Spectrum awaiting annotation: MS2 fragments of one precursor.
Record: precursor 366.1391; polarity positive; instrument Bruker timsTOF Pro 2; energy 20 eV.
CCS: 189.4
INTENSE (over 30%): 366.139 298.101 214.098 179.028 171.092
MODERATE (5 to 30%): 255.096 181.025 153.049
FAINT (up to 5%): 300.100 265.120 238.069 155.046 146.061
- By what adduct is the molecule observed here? [M+H]+
- What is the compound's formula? C19H19N5OS
- SMILES: Cc1nn(C)c2sc(C(=O)NCc3ccccc3Cn3cccn3)cc12
